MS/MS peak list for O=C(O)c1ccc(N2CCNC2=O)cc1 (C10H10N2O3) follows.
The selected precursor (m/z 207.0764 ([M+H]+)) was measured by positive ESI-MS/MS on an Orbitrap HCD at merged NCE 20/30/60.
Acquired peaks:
m/z,Intensity,label
91.0543,0.15,
95.0492,0.13,C6H7O+
106.0652,0.14,C7H8N+
118.0652,0.17,C8H8N+
120.0808,0.21,C8H10N+
163.0865,0.50,C9H11N2O+
189.0658,0.16,C10H9N2O2+
207.0765,1.00,C10H11N2O3+
